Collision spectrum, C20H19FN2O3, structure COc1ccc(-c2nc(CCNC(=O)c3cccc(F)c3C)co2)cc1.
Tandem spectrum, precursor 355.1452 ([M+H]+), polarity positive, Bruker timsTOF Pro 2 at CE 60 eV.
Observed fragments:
109.045	100	C7H6F+
134.060	43	C8H8NO+
137.040	24	C8H6FO+
83.029	15
119.037	4	C7H5NO+
135.044	3
69.034	3
91.055	2	C7H7+
91.042	2
131.073	2	C9H9N+
Ion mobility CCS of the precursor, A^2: 184.8
